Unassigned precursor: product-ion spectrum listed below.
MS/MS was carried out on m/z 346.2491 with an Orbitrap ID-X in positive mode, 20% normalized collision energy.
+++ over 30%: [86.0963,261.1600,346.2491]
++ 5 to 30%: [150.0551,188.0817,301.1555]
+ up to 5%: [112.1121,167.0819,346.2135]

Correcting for [M+H]+, the parent compound comes out at 346.2491 - 1.0073 = 345.2418 Da.
Only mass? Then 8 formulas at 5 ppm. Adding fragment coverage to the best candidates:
C20H31N3O2 +0.6 ppm, 92%
C13H31N9S -1.4 ppm, 26%
C10H29F2N9O2 +1.7 ppm, 85%
Record: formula C20H31N3O2; mass accuracy +0.6 ppm; RDBE 7; chosen by fragment support.
Assign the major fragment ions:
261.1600 C15H21N2O2+, loss of piperidine (C5H11N)
188.0817 C10H10N3O+, loss of C10H22O
150.0551 C8H8NO2+, loss of C12H24N2
86.0963 C5H12N+, loss of C15H20N2O2
Bond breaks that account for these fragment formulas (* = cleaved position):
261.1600 *C1(CNC(=O)Cc2ccc(OC)cn2)CCCCC1
150.0551 *C(=O)Cc1ccc(OC)cn1
86.0963 *N1CCCCC1
Result: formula C20H31N3O2, SMILES COc1ccc(CC(=O)NCC2(N3CCCCC3)CCCCC2)nc1
A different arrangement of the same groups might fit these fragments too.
